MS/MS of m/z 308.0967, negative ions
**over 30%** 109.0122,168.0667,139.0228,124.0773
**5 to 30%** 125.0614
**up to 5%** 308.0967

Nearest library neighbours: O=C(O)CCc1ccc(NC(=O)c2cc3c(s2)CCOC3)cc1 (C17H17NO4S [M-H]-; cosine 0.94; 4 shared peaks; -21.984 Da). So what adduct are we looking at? [M-H]-. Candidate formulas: C15H19NO4S (+1.6 ppm), C16H15N5S (-2.7 ppm), C11H18F2N3O3P (-4.6 ppm), C7H15F4N5O4 (-6.6 ppm), C11H12F5N5 (+8.7 ppm); 42 CHNOPSFCl formulas within 10 ppm. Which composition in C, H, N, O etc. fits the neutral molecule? C15H19NO4S. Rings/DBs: 7. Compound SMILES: C(=O)(NC1CCC(C(=O)O)CC1)c1cc2c(s1)CCOC2. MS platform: Bruker timsTOF Pro 2. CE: 40 eV. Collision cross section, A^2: 178.8.
